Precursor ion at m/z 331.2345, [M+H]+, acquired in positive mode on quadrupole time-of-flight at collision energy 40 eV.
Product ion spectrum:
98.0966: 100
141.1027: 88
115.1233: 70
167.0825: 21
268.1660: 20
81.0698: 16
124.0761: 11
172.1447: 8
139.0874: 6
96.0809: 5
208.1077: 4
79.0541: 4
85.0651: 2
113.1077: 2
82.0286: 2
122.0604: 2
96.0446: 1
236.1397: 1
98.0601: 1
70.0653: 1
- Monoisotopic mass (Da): 330.2267
- Formula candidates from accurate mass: C15H30N4O4 (+1.6 ppm), C16H26N8 (-2.5 ppm), C18H29F3N2 (-3.2 ppm), C16H31FN4S (+5.7 ppm), C13H29F3N4O2 (+9.0 ppm); 10 CHNOPSFCl formulas within 10 ppm
- what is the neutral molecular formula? C15H30N4O4
- Which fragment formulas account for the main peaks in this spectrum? 268.1660 C13H22N3O3+, 172.1447 C8H18N3O+, 167.0825 C8H11N2O2+, 141.1027 C7H13N2O+, 124.0761 C7H10NO+, 115.1233 C6H15N2+, 98.0966 C6H12N+, 81.0698 C6H9+
- Index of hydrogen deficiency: 3
- Groups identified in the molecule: methoxy; urea; piperidine
- Please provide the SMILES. CNC(=O)NCC1CCCCN1C(=O)NC(CCOC)COC
